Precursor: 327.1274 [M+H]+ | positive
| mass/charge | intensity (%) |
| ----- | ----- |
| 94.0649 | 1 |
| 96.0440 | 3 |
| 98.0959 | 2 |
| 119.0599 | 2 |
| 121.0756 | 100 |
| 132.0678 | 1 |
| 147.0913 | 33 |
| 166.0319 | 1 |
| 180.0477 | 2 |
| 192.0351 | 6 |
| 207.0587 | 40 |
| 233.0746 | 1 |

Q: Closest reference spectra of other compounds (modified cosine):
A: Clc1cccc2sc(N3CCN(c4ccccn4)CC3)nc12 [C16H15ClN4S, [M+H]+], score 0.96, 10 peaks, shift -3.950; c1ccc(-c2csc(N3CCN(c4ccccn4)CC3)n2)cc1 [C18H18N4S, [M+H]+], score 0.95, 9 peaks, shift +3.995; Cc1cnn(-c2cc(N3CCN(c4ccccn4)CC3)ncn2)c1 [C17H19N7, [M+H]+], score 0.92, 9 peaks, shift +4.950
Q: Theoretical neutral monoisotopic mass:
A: 326.1201
Q: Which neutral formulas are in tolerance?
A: C17H18N4OS (0.0 ppm), C14H16F2N4O3 (+3.3 ppm), C12H22O10 (-3.6 ppm); 25 CHNOPSFCl formulas within 5 ppm
Q: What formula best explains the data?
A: C17H18N4OS
Q: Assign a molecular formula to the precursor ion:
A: C17H19N4OS+
Q: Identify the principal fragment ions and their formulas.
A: 207.0587 C10H11N2OS+, 147.0913 C9H11N2+, 121.0756 C7H9N2+
Q: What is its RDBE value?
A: 11
Q: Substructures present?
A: methoxy, benzene ring, pyridine, piperazine, thiazole
Q: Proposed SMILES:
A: COc1ccc2sc(N3CCN(c4ccccn4)CC3)nc2c1
Q: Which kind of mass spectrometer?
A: Orbitrap ID-X
Q: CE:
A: 45% (normalized)
